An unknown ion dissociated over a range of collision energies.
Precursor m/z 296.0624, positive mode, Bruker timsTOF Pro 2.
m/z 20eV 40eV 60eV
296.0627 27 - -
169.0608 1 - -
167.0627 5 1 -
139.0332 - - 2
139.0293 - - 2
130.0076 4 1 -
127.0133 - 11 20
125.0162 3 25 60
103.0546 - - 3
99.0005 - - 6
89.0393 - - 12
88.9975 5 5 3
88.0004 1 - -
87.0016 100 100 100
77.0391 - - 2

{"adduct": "[M+H]+", "formula": "C13H14ClN3OS", "smiles": "CC(C)C(NC(=O)c1cnns1)c1ccc(Cl)cc1"}
